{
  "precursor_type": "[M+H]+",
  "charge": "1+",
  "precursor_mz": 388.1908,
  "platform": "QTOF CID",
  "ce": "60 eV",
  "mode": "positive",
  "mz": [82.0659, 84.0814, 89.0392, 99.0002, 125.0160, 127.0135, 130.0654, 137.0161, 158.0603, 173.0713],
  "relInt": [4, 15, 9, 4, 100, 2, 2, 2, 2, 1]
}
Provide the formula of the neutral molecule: C20H26ClN5O
Parent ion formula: C20H27ClN5O+
Product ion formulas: 125.0160 C7H6Cl+; 89.0392 C7H5+; 84.0814 C5H10N+
Q: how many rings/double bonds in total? 10
Notes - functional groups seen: amide; secondary amine; benzene ring; piperidine; aryl chloride
Report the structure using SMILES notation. C1CNCCC1n1cc(C(=O)N(Cc2ccccc2Cl)C2CCCC2)nn1
